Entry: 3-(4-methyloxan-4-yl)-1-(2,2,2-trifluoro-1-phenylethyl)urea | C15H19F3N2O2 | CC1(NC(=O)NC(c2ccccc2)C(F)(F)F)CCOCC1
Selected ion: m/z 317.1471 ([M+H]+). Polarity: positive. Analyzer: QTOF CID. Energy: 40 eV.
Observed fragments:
98.0213 (34)
109.0450 (20)
136.0560 (19)
156.0623 (12)
159.0422 (100)
182.0414 (9)
199.0684 (17)
219.0743 (16)
